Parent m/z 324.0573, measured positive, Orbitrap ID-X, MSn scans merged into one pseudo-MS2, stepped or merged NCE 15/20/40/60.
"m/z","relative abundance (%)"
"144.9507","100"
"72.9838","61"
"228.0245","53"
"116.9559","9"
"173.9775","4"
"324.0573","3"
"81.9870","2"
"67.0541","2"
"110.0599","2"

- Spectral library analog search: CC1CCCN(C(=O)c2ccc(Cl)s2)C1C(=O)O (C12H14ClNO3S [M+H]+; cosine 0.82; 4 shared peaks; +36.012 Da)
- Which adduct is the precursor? [M+H]+
- Which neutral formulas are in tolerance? C7H13F4N5OS2 (+0.8 ppm), C14H14ClN3O2S (+1.5 ppm), C8H18FNO7S2 (-2.6 ppm), C13H16Cl2FNO3 (+2.8 ppm), C12H10F5N3S (-4.8 ppm); 45 CHNOPSFCl formulas within 5 ppm
- Which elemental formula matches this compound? C14H14ClN3O2S
- Which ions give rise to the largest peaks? 228.0245 C10H11ClNOS+, 144.9507 C5H2ClOS+, 116.9559 C4H2ClS+
- SMILES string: O=C(c1ccc(Cl)s1)N1CCCC(Oc2cnccn2)C1
